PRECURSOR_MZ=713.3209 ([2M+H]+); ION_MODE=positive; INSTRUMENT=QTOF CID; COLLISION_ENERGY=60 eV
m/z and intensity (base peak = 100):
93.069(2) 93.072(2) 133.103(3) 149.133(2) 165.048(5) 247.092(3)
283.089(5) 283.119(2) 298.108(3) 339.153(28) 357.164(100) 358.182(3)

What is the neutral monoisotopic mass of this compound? 356.1558. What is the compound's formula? C20H24N2O2S. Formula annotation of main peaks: 339.153 C20H23N2OS+; 165.048 C8H9N2S+. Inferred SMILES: Cc1nc2ccc(NC(=O)CC34CC5CC(CC(O)(C5)C3)C4)cc2s1. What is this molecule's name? 2-(3-hydroxyadamantan-1-yl)-N-(2-methyl-1,3-benzothiazol-6-yl)acetamide.
